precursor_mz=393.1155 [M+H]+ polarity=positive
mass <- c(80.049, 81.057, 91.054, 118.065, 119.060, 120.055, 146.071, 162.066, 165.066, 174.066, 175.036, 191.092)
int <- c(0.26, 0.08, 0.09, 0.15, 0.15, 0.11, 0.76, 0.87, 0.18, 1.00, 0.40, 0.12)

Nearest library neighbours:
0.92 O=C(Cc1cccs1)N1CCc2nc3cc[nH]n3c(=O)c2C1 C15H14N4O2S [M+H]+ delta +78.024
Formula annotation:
C18H15F3N4O3
Equivalents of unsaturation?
12
Substructure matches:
amide, benzene ring, pyrazole, pyrimidine, trifluoromethyl
What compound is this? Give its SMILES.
O=C(Cc1ccc(OC(F)(F)F)cc1)N1CCc2nc3cc[nH]n3c(=O)c2C1
Instrument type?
Orbitrap ID-X
CE:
60% (normalized)
